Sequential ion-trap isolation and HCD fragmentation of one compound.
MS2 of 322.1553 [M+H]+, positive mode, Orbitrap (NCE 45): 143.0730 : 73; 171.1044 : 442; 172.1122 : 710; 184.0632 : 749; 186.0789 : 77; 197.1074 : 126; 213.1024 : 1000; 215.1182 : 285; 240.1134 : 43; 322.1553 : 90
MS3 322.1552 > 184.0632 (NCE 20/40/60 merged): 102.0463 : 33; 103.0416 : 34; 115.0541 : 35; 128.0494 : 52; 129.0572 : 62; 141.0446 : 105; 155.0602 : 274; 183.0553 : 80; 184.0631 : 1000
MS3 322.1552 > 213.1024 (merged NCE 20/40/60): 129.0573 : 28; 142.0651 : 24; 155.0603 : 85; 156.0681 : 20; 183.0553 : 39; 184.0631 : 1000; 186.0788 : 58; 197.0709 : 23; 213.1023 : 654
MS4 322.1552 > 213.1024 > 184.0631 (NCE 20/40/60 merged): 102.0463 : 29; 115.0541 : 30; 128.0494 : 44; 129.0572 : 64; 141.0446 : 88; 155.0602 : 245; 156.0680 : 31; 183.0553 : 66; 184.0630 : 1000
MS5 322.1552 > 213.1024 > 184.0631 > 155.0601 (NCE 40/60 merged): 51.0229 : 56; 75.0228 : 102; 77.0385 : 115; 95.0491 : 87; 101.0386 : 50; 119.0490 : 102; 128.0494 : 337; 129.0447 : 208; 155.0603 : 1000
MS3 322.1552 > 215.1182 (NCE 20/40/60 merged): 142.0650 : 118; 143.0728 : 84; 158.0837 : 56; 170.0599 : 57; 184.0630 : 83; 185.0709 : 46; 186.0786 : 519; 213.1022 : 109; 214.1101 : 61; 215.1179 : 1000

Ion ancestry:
C19H20N3O2+ -(C8H12NO)-> C11H8N2O+
C19H20N3O2+ -(C6H7NO)-> C13H13N2O+ -(C2H5)-> C11H8N2O+ -(CHO)-> C10H7N2+
C19H20N3O2+ -(C6H5NO)-> C13H15N2O+
1. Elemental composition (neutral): C19H19N3O2
2. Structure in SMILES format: CCCc1cc(C(=O)NN=Cc2ccc(C)o2)c2ccccc2n1
